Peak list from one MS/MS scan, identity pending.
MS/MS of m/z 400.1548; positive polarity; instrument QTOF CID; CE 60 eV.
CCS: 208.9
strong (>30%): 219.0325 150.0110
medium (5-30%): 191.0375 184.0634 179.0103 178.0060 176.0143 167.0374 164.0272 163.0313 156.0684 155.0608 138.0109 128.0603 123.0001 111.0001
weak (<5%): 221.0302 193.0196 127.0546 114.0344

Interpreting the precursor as [M+H]+ gives M = 400.1548 - 1.0073, i.e. 399.1475 Da.
We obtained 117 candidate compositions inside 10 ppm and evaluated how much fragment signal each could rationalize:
C18H27ClN3O3P -0.8 ppm, 90%
C16H23FN5O4P +0.9 ppm, 93%
C20H22ClN5O2 +3.3 ppm, 91%
C15H22FN7O3S -3.4 ppm, 86%
Result: C20H22ClN5O2 (+3.3 ppm, RDBE 12). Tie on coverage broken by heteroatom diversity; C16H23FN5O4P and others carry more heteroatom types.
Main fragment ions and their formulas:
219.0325 C11H8ClN2O+, loss of C9H15N3O
191.0375 C10H8ClN2+, loss of C10H15N3O2
156.0684 C10H8N2+, loss of C10H15ClN3O2
155.0608 C10H7N2+, loss of C10H16ClN3O2
111.0001 C6H4Cl+, loss of C14H19N5O2
Name: 1-[1-(4-chlorophenyl)-3-methyl-1H-pyrazole-4-carbonyl]-4-[(5-methyl-1,2-oxazol-3-yl)methyl]piperazine; Formula: C20H22ClN5O2; SMILES: Cc1cc(CN2CCN(C(=O)c3cn(-c4ccc(Cl)cc4)nc3C)CC2)no1
